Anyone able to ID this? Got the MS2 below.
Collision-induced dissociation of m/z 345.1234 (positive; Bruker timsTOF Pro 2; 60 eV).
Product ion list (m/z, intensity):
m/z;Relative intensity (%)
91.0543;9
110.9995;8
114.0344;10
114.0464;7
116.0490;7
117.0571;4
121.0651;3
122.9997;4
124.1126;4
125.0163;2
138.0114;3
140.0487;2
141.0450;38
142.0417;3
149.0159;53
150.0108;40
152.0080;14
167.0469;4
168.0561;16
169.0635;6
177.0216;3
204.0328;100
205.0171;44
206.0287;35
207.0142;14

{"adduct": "[M+H]+", "formula": "C16H17ClN6O", "smiles": "CCc1nncn1CCNC(=O)c1cc(-c2ccccc2Cl)[nH]n1", "name": "5-(2-chlorophenyl)-N-[2-(3-ethyl-4H-1,2,4-triazol-4-yl)ethyl]-1H-pyrazole-3-carboxamide"}
